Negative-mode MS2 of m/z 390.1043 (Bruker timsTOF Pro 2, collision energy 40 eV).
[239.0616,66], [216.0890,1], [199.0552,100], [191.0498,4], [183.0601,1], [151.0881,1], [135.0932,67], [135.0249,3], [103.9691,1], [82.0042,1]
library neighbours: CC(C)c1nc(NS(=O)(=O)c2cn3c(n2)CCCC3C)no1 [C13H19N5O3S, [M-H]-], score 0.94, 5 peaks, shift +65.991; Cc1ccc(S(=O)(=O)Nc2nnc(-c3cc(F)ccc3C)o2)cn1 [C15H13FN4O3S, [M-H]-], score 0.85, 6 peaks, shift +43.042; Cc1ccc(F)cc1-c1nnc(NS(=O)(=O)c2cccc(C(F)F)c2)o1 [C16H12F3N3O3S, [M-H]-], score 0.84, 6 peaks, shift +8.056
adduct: [M-H]-
neutral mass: 391.1114
candidate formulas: C17H24ClFNO4P (+0.1 ppm), C17H18FN5O3S (+0.4 ppm), C14H16F3N5O5 (+3.1 ppm), C19H19ClFN3O3 (+4.3 ppm), C19H22Cl2F3N (+8.8 ppm); 142 CHNOPSFCl formulas within 10 ppm
formula: C17H18FN5O3S
fragments: 135.0932 C8H11N2-
name: N-{5-[(4-fluorophenyl)methyl]-1,2,4-oxadiazol-3-yl}-5-methyl-5H,6H,7H,8H-imidazo[1,2-a]pyridine-2-sulfonamide
smiles: Fc1ccc(Cc2nc(NS(=O)(=O)c3cn4c(n3)CCCC4C)no2)cc1
